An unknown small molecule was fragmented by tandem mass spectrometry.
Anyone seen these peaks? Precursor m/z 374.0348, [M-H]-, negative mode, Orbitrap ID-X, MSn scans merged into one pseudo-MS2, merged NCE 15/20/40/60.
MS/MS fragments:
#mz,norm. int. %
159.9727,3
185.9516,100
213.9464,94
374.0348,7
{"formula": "C19H15Cl2NO3", "smiles": "O=C(CC1(O)C(=O)Nc2c(Cl)ccc(Cl)c21)c1ccc(C2CC2)cc1"}
